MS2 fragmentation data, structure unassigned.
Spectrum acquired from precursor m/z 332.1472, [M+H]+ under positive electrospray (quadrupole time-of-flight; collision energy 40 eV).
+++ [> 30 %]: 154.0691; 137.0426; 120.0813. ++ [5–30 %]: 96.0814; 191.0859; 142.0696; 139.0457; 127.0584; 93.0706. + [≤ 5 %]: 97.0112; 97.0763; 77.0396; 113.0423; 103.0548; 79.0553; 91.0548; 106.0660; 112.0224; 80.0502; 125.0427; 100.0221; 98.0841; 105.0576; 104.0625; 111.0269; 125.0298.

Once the [M+H]+ adduct is accounted for, M = 332.1472 - 1.0073 = 331.1399 Da.
Entry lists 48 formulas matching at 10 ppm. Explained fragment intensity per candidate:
C22H21NS +1.4 ppm, 98%
C12H19F2N7S +2.6 ppm, 100%
C14H25N3O2S2 +3.3 ppm, 100%
C19H19F2NO2 +4.6 ppm, 98%
C11H21N7O3S -8.3 ppm, 100%
Fragment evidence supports C14H25N3O2S2 and C12H19F2N7S equally; accepted formula C14H25N3O2S2 at +3.3 ppm with RDBE 4.
Peak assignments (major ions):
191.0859 C7H15N2O2S+, loss of C7H11NS
154.0691 C8H12NS+, loss of C6H14N2O2S
142.0696 C7H12NS+, loss of C7H14N2O2S
139.0457 C7H9NS+, loss of C7H17N2O2S
137.0426 C8H9S+, loss of C6H17N3O2S
97.0763 C5H9N2+, loss of C9H17NO2S2
Substructure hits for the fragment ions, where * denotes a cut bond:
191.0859 *CN1CCN(S(=O)(=O)CC)CC1
154.0691 *Cc1cnc(C(C)(C)C)s1
142.0696 *c1cnc(C(C)(C)C)s1
139.0457 *c1cnc(C(C)(C)C)s1
Annotation: CCS(=O)(=O)N1CCN(Cc2cnc(C(C)(C)C)s2)CC1, C14H25N3O2S2
